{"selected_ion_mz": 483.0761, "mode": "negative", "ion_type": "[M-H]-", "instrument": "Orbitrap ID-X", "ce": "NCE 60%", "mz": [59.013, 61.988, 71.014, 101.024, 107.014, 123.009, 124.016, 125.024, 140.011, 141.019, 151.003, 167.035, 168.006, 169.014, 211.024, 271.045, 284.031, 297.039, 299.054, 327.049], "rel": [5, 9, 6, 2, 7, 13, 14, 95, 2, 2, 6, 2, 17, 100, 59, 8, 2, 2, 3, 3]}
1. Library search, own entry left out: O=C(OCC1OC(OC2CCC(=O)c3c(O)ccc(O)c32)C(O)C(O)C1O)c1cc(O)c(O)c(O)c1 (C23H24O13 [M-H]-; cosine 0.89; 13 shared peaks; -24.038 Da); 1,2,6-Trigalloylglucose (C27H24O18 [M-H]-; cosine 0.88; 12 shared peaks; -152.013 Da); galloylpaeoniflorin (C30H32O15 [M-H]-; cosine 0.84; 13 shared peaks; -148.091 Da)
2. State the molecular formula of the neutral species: C20H20O14
3. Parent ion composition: C20H19O14-
4. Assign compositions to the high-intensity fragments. 211.024 C9H7O6-; 169.014 C7H5O5-; 125.024 C6H5O3-
5. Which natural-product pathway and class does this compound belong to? Shikimates and Phenylpropanoids; Phenolic acids (C6-C1); Gallotannins
6. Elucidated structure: O=C(OCC1OC(OC(=O)c2cc(O)c(O)c(O)c2)C(O)C(O)C1O)c1cc(O)c(O)c(O)c1
7. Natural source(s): Phyllanthus emblica, Terminalia chebula and 6 more
